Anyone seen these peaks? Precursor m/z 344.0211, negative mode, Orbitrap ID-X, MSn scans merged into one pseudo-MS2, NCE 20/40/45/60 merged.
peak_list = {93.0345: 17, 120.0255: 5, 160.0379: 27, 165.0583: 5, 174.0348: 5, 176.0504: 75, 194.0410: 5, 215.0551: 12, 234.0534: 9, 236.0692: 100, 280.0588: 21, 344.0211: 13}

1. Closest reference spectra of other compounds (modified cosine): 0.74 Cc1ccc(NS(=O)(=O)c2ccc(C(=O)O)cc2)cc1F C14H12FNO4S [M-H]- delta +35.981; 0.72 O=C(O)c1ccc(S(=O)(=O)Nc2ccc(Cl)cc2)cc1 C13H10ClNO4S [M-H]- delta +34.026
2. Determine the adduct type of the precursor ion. [M-H]-
3. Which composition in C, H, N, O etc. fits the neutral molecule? C14H10F3NO4S
4. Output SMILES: O=C(O)c1ccc(S(=O)(=O)Nc2cccc(C(F)(F)F)c2)cc1
